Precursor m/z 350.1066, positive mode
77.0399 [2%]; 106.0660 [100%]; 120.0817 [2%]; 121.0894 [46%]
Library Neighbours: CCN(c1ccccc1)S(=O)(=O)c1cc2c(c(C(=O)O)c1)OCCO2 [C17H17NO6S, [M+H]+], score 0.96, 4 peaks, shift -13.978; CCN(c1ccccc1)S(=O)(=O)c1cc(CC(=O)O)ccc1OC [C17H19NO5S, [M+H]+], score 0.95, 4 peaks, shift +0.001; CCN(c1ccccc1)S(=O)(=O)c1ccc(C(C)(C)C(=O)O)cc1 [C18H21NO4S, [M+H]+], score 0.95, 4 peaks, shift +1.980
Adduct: [M+H]+
Candidate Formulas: C17H19NO5S (+2.7 ppm), C11H19ClF3N3O4 (-6.6 ppm), C10H24NO8PS (+9.5 ppm); 83 CHNOPSFCl formulas within 10 ppm
Formula: C17H19NO5S
Smiles: CCOc1ccc(S(=O)(=O)N(CC)c2ccccc2)cc1C(=O)O
Instrument: Bruker timsTOF Pro 2
Collision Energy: 40 eV
Ccs: 175.1
